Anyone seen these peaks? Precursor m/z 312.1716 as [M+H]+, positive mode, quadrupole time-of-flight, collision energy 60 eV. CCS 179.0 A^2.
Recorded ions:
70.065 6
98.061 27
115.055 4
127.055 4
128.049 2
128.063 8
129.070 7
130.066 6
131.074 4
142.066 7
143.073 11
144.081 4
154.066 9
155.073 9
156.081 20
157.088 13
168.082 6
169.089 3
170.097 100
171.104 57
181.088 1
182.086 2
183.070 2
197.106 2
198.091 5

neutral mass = 311.1634
precursor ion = C18H22N3O2+
formula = C18H21N3O2
rdbe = 10
name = 2-(2,4-dimethylquinolin-3-yl)-N-(1-methyl-5-oxopyrrolidin-3-yl)acetamide
smiles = Cc1nc2ccccc2c(C)c1CC(=O)NC1CC(=O)N(C)C1
